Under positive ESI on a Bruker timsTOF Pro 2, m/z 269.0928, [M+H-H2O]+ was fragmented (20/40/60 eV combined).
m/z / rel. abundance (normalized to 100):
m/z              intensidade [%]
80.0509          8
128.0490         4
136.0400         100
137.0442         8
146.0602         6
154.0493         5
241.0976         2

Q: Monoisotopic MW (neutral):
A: 286.0954
Q: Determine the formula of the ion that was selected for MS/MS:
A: C15H13N2O3+
Q: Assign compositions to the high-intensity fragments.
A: 146.0602 C9H8NO+; 136.0400 C7H6NO2+; 80.0509 C5H6N+
Q: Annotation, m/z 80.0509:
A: C5H6N+
Q: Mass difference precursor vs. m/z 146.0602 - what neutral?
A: C6H5NO2
Q: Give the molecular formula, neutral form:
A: C15H14N2O4
Q: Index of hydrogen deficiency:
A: 10
Q: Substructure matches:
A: carboxylic acid, amide, benzene ring
Q: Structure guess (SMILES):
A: O=C(O)Cc1ccccc1NC(=O)c1coc(C2CC2)n1
Q: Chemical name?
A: 2-[2-(2-cyclopropyl-1,3-oxazole-4-amido)phenyl]acetic acid
